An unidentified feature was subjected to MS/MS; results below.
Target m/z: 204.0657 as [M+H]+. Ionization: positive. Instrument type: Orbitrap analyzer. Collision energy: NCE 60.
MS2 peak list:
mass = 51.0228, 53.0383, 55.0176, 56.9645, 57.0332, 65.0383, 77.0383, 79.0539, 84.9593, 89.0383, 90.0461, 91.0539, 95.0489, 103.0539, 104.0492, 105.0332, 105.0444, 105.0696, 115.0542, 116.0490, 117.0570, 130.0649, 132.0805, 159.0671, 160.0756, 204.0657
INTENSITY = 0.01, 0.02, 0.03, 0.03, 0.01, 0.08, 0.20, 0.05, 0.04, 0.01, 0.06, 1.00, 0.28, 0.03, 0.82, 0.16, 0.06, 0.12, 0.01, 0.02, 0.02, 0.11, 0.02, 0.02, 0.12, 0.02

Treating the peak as [M+H]+ leaves a neutral of 204.0657 - 1.0073 = 203.0584 Da.
Got 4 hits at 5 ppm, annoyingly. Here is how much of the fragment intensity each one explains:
C11H9NO3 +0.9 ppm, 96%
C9H11F2NS +2.0 ppm, 73%
C6H12F3NOS -3.7 ppm, 0%
C8H10FNO4 -4.7 ppm, 56%
Unlike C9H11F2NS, C11H9NO3 can explain m/z 160.0756, namely as C10H10NO+.
We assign C11H9NO3, which fits the MS/MS peaks best (+0.9 ppm; RDBE = 8).
Consistent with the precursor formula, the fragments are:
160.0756 C10H10NO+, loss of carbon dioxide (CO2)
130.0649 C9H8N+, loss of C2H2O3
79.0539 C6H7+, loss of C5H3NO3
77.0383 C6H5+, loss of C5H5NO3; phenyl
Which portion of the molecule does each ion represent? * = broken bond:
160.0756 *c1oc(-c2ccccc2)nc1C
79.0539 *c1ccccc1
77.0383 *c1ccccc1
Candidate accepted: c1(C(=O)O)oc(-c2ccccc2)nc1C, C11H9NO3.
